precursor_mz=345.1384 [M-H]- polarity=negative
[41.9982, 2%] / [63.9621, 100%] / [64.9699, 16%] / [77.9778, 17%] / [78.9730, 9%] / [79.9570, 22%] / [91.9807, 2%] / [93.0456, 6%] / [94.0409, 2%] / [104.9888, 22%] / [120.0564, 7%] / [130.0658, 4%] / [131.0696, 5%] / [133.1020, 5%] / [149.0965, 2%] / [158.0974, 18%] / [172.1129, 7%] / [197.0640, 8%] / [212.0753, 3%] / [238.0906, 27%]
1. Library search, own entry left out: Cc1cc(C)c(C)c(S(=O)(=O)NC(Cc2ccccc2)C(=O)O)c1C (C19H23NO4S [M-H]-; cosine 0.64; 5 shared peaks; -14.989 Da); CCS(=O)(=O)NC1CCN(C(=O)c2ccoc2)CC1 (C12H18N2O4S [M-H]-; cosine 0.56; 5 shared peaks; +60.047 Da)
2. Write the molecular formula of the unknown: C17H22N4O2S
3. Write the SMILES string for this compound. Cc1cc(C)c(C)c(S(=O)(=O)NC2CN(c3cnccn3)C2)c1C
4. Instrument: Orbitrap ID-X
5. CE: NCE 60%
